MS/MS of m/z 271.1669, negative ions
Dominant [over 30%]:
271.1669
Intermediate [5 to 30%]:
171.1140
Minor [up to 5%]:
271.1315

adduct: [M-H]-
formula: C13H24N2O4
precursor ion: C13H23N2O4-
smiles: CC(C)(C)OC(=O)N1CCC(CC(N)C(=O)O)CC1
instrument: Orbitrap ID-X
collision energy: NCE 20%
